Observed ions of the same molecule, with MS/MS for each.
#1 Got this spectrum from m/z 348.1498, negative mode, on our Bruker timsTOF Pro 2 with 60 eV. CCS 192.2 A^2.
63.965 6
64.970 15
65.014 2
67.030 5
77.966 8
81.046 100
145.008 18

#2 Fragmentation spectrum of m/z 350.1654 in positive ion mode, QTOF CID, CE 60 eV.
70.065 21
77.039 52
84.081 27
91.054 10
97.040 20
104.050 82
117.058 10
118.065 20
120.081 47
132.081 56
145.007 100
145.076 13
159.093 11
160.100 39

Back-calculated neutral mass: 349.1571 from 348.1498 as [M-H]-, 349.1581 from 350.1654 as [M+H]+.
formula	C16H23N5O2S
fragments	from the [M-H]- precursor, 145.008 C4H5N2O2S-, 81.046 C4H5N2-, 77.966 NO2S-, 67.030 C3H3N2-, 64.970 HO2S-
smiles	Cn1cc(S(=O)(=O)NCCN2CCN(c3ccccc3)CC2)cn1
